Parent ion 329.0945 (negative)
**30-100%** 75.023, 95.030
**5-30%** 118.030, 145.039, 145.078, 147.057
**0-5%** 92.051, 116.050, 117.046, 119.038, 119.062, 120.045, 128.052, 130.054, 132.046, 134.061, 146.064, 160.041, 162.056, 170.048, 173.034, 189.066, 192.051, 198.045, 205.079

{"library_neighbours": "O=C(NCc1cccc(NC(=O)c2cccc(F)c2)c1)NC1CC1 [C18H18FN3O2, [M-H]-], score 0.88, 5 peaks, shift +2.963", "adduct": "[M-H]-", "candidate_formulas": "C17H15FN2O4 (+0.6 ppm), C12H16ClFN6O2 (+3.2 ppm), C17H18ClF3O (+5.9 ppm), C17H18N2O3S (-6.2 ppm), C12H21F2O6P (-7.9 ppm); 77 CHNOPSFCl formulas within 10 ppm", "formula": "C17H15FN2O4", "fragments": "162.056 C9H8NO2-; 145.078 C9H9N2-; 145.039 C8H5N2O-; 134.061 C8H8NO-; 119.062 C7H7N2-; 118.030 C7H4NO-; 95.030 C6H4F-; 75.023 C6H3-", "smiles": "O=C(O)CC(=O)NCc1cccc(NC(=O)c2cccc(F)c2)c1", "instrument": "Bruker timsTOF Pro 2", "collision_energy": "60 eV", "ccs": "259.1"}
